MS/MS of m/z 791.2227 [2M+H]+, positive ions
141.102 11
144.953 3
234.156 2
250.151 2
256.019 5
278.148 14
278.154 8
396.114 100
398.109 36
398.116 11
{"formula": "C18H22ClN3O3S", "rdbe": "9", "smiles": "O=C(c1ccc(Cl)s1)N1CCC(C(=O)N2CCN(C3CC3)C(=O)C2)CC1", "instrument": "Bruker timsTOF Pro 2", "collision_energy": "40 eV", "ccs": "270.8"}
